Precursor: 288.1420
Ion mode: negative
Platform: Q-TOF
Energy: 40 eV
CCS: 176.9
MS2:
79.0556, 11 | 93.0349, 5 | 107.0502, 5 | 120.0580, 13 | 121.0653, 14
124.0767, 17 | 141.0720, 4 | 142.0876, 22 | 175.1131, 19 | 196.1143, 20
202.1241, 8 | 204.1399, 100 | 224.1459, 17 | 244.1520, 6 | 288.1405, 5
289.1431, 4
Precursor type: [M-H]-
Which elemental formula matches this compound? C14H21F2NO3
Report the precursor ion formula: C14H20F2NO3-
Which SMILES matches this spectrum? O=C(O)CC1CCN(C(=O)C2CCC(F)(F)CC2)CC1
